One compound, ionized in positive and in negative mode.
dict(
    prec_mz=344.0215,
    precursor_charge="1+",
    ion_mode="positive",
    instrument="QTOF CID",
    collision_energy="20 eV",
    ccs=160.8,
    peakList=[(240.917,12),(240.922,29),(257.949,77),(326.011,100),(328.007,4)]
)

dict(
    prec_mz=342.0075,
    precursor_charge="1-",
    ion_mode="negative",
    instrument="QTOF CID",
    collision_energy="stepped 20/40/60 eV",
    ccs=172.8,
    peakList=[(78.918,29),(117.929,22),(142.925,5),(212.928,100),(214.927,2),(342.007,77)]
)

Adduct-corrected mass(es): 343.0142 from 344.0215 as [M+H]+; 343.0148 from 342.0075 as [M-H]-.
1. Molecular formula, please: C10H13BrF3N3O2
2. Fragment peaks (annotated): from the [M+H]+ precursor, 326.011 C10H12BrF3N3O+, 257.949 C5H4BrF3N3O+, 240.922 C5HBrF3N2O+
3. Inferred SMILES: CCC(O)C(C)NC(=O)c1n[nH]c(C(F)(F)F)c1Br
